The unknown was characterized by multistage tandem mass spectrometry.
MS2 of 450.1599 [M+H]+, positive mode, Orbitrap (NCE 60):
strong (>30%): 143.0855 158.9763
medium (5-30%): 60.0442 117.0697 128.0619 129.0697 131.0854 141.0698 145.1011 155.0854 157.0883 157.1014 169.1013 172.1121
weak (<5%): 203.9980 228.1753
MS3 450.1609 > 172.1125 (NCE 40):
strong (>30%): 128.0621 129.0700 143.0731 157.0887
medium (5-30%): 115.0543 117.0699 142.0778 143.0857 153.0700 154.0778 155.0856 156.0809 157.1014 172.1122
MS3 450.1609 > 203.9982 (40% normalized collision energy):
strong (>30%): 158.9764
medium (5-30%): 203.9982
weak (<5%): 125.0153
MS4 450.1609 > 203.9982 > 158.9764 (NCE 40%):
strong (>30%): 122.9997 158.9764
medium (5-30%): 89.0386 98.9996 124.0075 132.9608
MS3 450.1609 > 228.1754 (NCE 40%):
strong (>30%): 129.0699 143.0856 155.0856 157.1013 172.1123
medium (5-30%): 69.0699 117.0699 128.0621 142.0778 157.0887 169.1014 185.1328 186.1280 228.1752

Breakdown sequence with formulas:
C24H30Cl2NO3+ -(C12H16Cl2O3)-> C12H14N+
C24H30Cl2NO3+ -(C16H22O2)-> C8H8Cl2NO+ -(CH3NO)-> C7H5Cl2+
C24H30Cl2NO3+ -(C8H8Cl2O3)-> C16H22N+
What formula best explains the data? C24H29Cl2NO3
SMILES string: CC1c2cccc(CCC(C)(C)O)c2CC(CO)N1C(=O)Cc1c(Cl)cccc1Cl
Can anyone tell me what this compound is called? Mevidalen
